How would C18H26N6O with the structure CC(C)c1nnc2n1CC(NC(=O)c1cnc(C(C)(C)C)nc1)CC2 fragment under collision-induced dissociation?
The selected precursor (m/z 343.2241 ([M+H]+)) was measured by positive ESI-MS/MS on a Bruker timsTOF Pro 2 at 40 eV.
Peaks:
strong (>30%): 163.0869 [C9H11N2O+] 164.1185 [C9H14N3+] 182.1292 343.2244 [C18H27N6O+]
medium (5-30%): 121.0764 [C7H9N2+] 122.0602 122.0738 135.0922 [C8H11N2+] 138.1033 [C7H12N3+] 149.0952 152.1184 [C8H14N3+] 207.1250 [C10H15N4O+] 260.1510
weak (<5%): 95.0609 [C5H7N2+] 108.0813 118.0657 [C8H8N+] 125.0951 137.1078 [C8H13N2+] 149.0712 [C8H9N2O+] 162.1030 [C9H12N3+]
Ion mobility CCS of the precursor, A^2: 196.1
